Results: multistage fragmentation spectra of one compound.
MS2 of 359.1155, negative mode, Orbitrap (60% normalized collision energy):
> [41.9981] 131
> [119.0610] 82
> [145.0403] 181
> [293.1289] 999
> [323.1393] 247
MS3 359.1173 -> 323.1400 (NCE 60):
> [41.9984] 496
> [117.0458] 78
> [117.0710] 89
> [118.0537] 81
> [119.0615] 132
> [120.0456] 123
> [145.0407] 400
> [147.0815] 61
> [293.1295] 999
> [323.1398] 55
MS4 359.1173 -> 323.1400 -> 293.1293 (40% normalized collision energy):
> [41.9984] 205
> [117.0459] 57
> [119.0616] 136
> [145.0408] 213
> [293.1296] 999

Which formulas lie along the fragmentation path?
C19H20ClN2O3- -(ClH)-> C19H19N2O3- -(CH2O)-> C18H17N2O2-
Q: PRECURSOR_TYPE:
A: [M+Cl]-
Q: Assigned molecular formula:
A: C19H20N2O3
Q: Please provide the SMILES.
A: O=C(Nc1cnc2c(c1)COCC2)c1cccc(C2CCOC2)c1
